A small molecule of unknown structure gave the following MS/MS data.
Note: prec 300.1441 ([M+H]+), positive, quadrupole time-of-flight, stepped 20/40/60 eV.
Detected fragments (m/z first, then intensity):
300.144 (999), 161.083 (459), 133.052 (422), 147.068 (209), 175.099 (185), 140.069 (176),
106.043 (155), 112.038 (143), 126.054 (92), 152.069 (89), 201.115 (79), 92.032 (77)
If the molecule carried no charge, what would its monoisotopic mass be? 299.1358. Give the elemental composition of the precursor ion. C13H17F3N5+. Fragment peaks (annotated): 175.099 C9H11N4+, 161.083 C8H9N4+, 147.068 C7H7N4+, 140.069 C5H9F3N+, 133.052 C6H5N4+, 126.054 C4H7F3N+, 112.038 C3H5F3N+, 106.043 C5H4N3+. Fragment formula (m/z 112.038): C3H5F3N+. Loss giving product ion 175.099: C4H6F3N. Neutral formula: C13H16F3N5. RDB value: 7. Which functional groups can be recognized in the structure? tertiary amine, aniline nitrogen, nitrile, trifluoromethyl. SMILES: CC1CN(CC(F)(F)F)CCN(c2cnc(C#N)cn2)C1.
